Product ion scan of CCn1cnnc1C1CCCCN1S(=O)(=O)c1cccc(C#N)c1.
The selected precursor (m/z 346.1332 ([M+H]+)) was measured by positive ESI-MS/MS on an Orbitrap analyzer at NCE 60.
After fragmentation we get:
70.040	74	C2H4N3+
82.065	17	C5H8N+
83.073	41	C5H9N+
98.071	100	C4H8N3+
120.044	26
130.040	86	C7H4N3+
165.996	40	C7H4NO2S+
249.070	41	C12H13N2O2S+
